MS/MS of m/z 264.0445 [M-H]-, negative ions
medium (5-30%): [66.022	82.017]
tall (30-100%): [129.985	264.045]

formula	C11H11N3O3S
fragments	129.985 C3H2N2O2S-
groups	aniline nitrogen, sulfonamide, benzene ring, pyrazole
smiles	O=S(=O)(c1cn[nH]c1)N1CCOc2ccccc21
instrument	Bruker timsTOF Pro 2
collision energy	20/40/60 eV combined
ccs	151.9
